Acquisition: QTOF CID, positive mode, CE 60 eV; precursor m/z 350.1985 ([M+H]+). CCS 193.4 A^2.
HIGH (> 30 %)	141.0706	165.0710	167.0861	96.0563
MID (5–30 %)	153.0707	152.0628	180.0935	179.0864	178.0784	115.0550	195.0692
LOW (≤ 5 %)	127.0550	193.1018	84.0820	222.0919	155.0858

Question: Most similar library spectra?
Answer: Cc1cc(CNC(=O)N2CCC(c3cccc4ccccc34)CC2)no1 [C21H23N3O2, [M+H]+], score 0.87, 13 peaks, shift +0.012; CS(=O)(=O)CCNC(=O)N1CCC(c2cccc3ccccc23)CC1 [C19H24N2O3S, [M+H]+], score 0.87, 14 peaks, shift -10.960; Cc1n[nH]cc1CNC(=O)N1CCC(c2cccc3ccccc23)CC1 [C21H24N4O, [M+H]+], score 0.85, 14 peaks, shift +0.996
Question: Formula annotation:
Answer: C20H23N5O
Question: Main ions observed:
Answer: 180.0935 C14H12+, 179.0864 C14H11+, 167.0861 C13H11+, 165.0710 C13H9+, 153.0707 C12H9+, 152.0628 C12H8+, 141.0706 C11H9+, 96.0563 C4H6N3+
Question: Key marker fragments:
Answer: 84.0820 = tetrahydropyridinium (piperidine type)
Question: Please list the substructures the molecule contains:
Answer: urea; benzene ring; piperidine
Question: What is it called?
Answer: N-[(1-methyl-1H-1,2,4-triazol-3-yl)methyl]-4-(naphthalen-1-yl)piperidine-1-carboxamide
Question: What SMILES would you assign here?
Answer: c1ccc(C2CCN(C(=O)NCc3ncn(C)n3)CC2)c2ccccc12
